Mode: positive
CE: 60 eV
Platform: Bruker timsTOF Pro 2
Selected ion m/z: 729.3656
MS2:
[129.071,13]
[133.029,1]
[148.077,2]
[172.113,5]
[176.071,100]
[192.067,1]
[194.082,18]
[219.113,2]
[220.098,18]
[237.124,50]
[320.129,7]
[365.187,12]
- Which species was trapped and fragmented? [2M+H]+
- Which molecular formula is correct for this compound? C22H24N2O3
- Proposed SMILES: CN(C)C(=O)c1cccc(C(=O)N2CCOC3(CCc4ccccc43)C2)c1
- Proper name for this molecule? 3-({2,3-dihydrospiro[indene-1,2'-morpholin]-4'-yl}carbonyl)-N,N-dimethylbenzamide
